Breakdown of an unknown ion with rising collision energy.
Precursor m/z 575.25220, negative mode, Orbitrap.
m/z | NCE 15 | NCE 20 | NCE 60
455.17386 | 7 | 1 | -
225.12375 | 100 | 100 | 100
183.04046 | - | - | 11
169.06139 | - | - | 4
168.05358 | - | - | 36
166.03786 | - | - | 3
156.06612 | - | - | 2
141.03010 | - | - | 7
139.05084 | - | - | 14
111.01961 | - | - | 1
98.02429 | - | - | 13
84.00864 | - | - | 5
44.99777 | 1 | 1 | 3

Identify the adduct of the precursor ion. [M+HCOO]-. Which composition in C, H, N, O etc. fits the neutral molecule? C27H38N4O5S. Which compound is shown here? (S,R,S)-AHPC-Boc. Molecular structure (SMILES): Cc1ncsc1-c1ccc(CNC(=O)C2CC(O)CN2C(=O)C(NC(=O)OC(C)(C)C)C(C)(C)C)cc1.
